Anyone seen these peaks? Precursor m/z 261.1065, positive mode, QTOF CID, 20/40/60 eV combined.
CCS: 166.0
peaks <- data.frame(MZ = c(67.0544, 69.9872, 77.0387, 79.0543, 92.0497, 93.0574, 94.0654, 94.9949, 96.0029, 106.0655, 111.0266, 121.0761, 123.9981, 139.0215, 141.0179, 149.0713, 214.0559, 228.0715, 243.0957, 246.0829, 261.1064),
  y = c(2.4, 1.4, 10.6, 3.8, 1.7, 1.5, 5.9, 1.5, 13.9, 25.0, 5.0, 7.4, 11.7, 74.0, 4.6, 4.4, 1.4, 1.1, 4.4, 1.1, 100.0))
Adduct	[M+H]+
Formula	C14H16N2OS
Smiles	CCc1ccc(C(=O)NCc2ccc(C)nc2)s1
